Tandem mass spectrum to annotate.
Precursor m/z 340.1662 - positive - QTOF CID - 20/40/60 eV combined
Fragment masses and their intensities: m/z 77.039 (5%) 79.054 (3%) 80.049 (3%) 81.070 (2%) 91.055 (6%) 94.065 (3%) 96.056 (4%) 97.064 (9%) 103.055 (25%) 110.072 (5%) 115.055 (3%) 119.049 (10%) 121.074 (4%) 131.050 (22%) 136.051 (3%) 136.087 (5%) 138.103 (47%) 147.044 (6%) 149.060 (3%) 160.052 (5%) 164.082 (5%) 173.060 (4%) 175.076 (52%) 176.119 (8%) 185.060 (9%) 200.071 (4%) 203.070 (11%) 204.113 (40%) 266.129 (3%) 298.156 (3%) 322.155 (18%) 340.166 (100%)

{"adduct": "[M+H]+", "formula": "C19H21N3O3", "groups": "amide; benzene ring; pyrazole", "smiles": "Cc1c(C2CC2)n[nH]c1NC(=O)C1CC1c1ccc2c(c1)OCCO2"}
